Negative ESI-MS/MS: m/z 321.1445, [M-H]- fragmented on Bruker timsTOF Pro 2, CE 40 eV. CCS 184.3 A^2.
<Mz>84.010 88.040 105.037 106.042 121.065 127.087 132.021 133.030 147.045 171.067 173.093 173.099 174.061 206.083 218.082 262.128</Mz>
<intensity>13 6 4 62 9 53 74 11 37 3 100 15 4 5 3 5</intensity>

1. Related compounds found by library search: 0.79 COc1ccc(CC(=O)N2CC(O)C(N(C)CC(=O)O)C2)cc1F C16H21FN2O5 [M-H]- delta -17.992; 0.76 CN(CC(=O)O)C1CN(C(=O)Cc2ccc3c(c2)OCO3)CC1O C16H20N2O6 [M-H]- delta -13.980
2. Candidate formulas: C9H19FN8O4 (+1.4 ppm), C14H24F2N2O2S (-2.7 ppm), C16H22N2O5 (-3.4 ppm), C9H22N8O3S (-5.5 ppm), C17H26N2S2 (-6.1 ppm); 41 CHNOPSFCl formulas within 10 ppm
3. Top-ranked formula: C16H22N2O5
4. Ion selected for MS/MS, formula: C16H21N2O5-
5. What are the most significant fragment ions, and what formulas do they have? 173.093 C7H13N2O3-, 147.045 C9H7O2-, 133.030 C8H5O2-, 132.021 C8H4O2-, 127.087 C6H11N2O-, 121.065 C8H9O-, 106.042 C7H6O-, 84.010 C3H2NO2-
6. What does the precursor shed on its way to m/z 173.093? C9H8O2
7. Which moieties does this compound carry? carboxylic acid, amide, alcohol, methoxy, tertiary amine, benzene ring, pyrrolidine
8. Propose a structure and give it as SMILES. C(C(=O)N1CC(O)C(N(C)CC(=O)O)C1)c1ccc(OC)cc1
